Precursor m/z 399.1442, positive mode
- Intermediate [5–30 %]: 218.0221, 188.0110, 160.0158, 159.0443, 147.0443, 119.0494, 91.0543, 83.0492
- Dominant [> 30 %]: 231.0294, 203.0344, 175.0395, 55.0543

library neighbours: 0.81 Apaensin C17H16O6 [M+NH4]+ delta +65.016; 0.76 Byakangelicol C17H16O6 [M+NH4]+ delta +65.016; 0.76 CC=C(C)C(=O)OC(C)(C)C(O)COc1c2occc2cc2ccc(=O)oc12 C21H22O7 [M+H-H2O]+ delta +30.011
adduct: [M+H-H2O]+
formula: C22H24O8
precursor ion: C22H23O7+
class: Phenylpropanoids and polyketides > Coumarins and derivatives > Furanocoumarins
smiles: C(C)(C)(O)C(COc1c2occc2c(OC)c2ccc(=O)oc12)OC(=O)C(C)=CC
instrument: Orbitrap ID-X
collision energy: 60% (normalized)
